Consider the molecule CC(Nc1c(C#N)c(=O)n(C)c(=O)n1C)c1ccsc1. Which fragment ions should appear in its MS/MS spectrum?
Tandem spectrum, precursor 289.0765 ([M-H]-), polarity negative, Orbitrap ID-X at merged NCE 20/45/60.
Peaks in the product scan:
mz,I
41.9981,3.0
64.0062,30.2
65.0140,3.8
79.0297,5.7
82.9956,2.5
141.0454,2.8
150.0303,4.7
175.0332,9.1
179.0571,4.8
205.0729,3.0
232.0181,2.9
259.0293,20.1
274.0532,4.7
289.0766,100.0
